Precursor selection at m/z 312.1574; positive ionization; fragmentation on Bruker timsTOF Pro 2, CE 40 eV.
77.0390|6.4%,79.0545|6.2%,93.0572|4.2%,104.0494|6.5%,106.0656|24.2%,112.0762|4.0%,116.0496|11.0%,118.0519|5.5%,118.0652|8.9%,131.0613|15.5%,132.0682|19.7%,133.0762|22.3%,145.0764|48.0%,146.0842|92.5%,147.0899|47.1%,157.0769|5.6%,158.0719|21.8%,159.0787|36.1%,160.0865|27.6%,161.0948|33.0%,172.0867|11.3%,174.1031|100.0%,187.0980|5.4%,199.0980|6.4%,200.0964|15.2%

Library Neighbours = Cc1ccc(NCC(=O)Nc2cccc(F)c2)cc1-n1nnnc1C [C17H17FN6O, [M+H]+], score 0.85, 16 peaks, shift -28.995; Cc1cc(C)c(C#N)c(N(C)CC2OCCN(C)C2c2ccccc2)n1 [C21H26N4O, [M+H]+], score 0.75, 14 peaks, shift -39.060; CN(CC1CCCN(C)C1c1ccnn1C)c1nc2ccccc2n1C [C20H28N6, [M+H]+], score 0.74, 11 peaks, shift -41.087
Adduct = [M+H]+
Formula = C15H17N7O
Precursor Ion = C15H18N7O+
Fragments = 174.1031 C10H12N3+; 160.0865 C9H10N3+; 106.0656 C7H8N+
Diagnostic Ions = 77.0390 = phenyl
Smiles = Cc1ccc(NCc2noc(C3CC3)n2)cc1-n1nnnc1C
